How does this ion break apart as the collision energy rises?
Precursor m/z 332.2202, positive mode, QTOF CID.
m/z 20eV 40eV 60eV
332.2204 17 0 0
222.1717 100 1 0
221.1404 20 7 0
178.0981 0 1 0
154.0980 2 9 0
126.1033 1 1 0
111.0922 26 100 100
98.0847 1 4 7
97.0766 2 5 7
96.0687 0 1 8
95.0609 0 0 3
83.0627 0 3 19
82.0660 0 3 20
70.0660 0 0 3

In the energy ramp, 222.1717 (C11H20N5+) starts as the base peak and 111.0922 (C6H11N2+) ends as it.
Adduct	[M+H]+
Fragments	222.1717 C11H20N5+, 221.1404 C11H17N4O+, 111.0922 C6H11N2+, 82.0660 C5H8N+
Formula	C16H25N7O
Smiles	CCc1nnc(CN2CCN(C)C(c3nc(C4CC4)no3)C2)n1C
